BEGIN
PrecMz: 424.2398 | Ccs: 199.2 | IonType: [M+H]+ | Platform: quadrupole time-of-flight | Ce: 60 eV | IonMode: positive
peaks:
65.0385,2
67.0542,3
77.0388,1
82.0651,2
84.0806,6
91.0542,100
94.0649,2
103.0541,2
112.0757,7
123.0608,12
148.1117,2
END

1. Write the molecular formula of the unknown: C25H30FN3O2
2. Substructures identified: amide, urea, benzene ring, piperidine, aryl fluoride
3. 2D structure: N1(C(=O)NCc2c(C)cccc2F)CCC(C(=O)N(Cc2ccccc2)C2CC2)CC1
